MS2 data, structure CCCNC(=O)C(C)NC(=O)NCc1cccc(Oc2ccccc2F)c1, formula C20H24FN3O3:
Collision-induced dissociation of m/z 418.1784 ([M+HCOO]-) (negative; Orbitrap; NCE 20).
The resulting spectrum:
| m/z | rel. int. |
|---|---|
| 44.9977 | 100 |
| 129.1027 | 84 |
| 155.0820 | 6 |
| 372.1728 | 38 |
